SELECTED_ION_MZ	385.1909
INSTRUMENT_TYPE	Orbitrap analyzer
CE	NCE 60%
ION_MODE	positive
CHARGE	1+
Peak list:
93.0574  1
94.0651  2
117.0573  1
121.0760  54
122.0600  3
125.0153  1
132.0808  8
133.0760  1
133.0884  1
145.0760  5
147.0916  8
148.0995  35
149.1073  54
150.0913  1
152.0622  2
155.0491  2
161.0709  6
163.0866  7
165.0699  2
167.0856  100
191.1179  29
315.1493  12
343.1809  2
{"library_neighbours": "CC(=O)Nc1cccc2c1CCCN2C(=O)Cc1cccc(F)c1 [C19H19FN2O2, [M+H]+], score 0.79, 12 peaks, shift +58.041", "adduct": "[M+H]+", "formula": "C25H24N2O2", "precursor_ion": "C25H25N2O2+", "fragments": "191.1179 C11H15N2O+; 167.0856 C13H11+; 149.1073 C9H13N2+; 148.0995 C9H12N2+; 121.0760 C7H9N2+", "groups": "amide; benzene ring", "smiles": "CC(=O)N1CCCc2cc(NC(=O)Cc3ccc(-c4ccccc4)cc3)ccc21"}
